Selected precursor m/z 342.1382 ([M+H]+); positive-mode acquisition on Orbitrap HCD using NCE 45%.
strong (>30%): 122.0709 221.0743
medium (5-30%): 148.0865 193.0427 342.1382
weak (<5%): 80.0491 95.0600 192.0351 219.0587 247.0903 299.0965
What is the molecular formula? C17H19N5OS. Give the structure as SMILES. CCOc1ccc2nc(N3CCN(c4ncccn4)CC3)sc2c1.
